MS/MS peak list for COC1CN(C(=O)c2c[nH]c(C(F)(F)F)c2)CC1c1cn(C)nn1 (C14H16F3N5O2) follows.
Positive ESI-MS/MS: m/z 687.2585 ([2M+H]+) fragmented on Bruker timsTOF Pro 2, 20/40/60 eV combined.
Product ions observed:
peaks <- data.frame(mzs = c(108.068, 126.092, 162.016, 183.125, 344.133),
  intensities = c(3, 4, 9, 47, 100),
  ion = c(NA, NA, "C6H3F3NO+", "C8H15N4O+", "C14H17F3N5O2+"))
Ion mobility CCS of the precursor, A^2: 241.5
